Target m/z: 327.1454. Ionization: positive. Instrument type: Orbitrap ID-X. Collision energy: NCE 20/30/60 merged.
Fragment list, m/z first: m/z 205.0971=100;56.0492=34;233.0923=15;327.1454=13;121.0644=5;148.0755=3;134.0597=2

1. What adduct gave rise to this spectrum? [M+H]+
2. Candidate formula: C17H18N4O3
3. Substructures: amide, methoxy, urea, benzene ring, pyridine
4. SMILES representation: COc1ccccc1N1CCN(CC(=O)Nc2cccnc2)C1=O
